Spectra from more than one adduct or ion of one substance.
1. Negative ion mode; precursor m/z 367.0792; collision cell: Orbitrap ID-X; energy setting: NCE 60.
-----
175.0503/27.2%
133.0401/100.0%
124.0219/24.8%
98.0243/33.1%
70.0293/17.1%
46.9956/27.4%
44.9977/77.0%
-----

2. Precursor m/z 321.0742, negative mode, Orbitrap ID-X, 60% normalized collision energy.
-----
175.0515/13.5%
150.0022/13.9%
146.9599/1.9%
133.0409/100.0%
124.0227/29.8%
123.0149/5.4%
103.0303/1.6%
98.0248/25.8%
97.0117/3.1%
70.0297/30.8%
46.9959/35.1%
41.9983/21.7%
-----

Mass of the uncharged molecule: 322.0810 from 367.0792 as [M+HCOO]-; 322.0815 from 321.0742 as [M-H]-.
{"formula": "C15H18N2O2S2", "fragments": "from the [M+HCOO]- precursor, 133.0401 C7H5N2O-, 98.0243 C4H4NO2-, 70.0293 C3H4NO-, 46.9956 CH3S-", "smiles": "CSc1ncccc1C(=O)NCC(C)(O)Cc1ccsc1"}
